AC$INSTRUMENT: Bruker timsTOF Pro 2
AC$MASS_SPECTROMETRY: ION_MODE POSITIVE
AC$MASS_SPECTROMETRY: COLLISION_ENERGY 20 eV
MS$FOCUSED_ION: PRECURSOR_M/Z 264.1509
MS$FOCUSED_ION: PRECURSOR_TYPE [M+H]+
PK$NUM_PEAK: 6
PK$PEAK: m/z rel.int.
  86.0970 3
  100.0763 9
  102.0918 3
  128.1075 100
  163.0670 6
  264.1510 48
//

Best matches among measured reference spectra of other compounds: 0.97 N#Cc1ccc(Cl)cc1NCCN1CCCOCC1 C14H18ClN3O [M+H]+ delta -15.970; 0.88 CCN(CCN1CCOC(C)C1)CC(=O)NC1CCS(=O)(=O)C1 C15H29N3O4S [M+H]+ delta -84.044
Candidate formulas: C14H18FN3O (+0.9 ppm), C16H22ClN (-1.7 ppm), C11H19F2N3O2 (-3.5 ppm), C7H15F2N9 (+6.7 ppm), C9H21N5O2S (+7.7 ppm); 10 CHNOPSFCl formulas within 10 ppm
Neutral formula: C14H18FN3O
Precursor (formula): C14H19FN3O+
MS2 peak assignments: 163.0670 C9H8FN2+; 128.1075 C7H14NO+; 102.0918 C5H12NO+; 100.0763 C5H10NO+; 86.0970 C5H12N+
Top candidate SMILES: N#Cc1cc(F)ccc1NCCN1CCCOCC1
